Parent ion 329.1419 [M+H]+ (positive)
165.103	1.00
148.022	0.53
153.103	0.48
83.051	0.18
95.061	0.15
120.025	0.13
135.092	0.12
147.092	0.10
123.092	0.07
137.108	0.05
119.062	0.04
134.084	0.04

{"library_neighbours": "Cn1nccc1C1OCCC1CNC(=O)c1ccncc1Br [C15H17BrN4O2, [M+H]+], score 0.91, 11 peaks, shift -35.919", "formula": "C17H17FN4O2", "smiles": "Cn1cc(C2OCCC2CNC(=O)c2ccc(F)c(C#N)c2)cn1", "instrument": "Bruker timsTOF Pro 2", "collision_energy": "stepped 20/40/60 eV", "ccs": "185.9"}
